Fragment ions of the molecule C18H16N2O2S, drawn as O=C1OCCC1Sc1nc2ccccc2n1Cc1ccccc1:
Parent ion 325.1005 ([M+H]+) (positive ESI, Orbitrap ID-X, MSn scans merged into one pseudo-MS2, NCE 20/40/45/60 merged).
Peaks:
Low abundance: [41.039 [C3H5+], 206.084 [C14H10N2+], 207.092 [C14H11N2+]]
Less abundant: [51.023 [C4H3+], 63.023]
Abundant: [65.038, 91.054 [C7H7+], 325.100 [C18H17N2O2S+]]
